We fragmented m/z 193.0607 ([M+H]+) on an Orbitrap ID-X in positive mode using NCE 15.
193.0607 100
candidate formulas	C9H8N2O3 (-0.4 ppm), C7H10F2N2S (+0.8 ppm)
formula	C9H8N2O3
